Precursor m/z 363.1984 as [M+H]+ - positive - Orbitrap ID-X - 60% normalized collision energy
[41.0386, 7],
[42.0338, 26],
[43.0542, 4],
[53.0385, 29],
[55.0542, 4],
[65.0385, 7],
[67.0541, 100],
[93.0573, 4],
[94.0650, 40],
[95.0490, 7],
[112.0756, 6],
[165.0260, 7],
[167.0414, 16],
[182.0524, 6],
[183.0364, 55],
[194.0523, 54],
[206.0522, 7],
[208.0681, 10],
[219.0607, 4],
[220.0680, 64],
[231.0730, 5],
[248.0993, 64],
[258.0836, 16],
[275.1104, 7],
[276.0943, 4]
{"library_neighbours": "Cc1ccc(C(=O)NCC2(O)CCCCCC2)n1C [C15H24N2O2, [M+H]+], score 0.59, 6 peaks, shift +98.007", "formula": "C19H24F2N4O", "precursor_ion": "C19H25F2N4O+", "fragments": "248.0993 C13H12F2N3+, 220.0680 C11H8F2N3+, 67.0541 C5H7+", "smiles": "C(C)CC(C)NC(=O)C1CCCN(c2cnc3cc(F)c(F)cc3n2)C1"}
